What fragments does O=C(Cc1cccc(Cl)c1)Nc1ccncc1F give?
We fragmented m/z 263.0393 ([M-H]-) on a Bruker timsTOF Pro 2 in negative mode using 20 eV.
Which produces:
263.0392 / 54
243.0330 / 63
150.9956 / 5
125.0160 / 100
111.0358 / 5
CCS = 158.8
